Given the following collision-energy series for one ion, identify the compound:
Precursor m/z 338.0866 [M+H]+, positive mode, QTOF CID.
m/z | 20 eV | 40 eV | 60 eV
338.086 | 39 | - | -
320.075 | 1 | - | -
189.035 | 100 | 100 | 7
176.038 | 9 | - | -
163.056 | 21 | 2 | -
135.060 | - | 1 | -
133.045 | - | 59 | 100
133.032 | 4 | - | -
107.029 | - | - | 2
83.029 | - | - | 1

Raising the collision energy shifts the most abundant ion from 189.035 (C11H6FO2+) to 133.045 (C9H6F+).
FRAGMENTS: 189.035 C11H6FO2+, 163.056 C10H8FO+, 133.045 C9H6F+
FORMULA: C16H16FNO4S
SMILES: C(NC(=O)c1ccc(-c2ccccc2F)o1)C1CCS(=O)(=O)C1
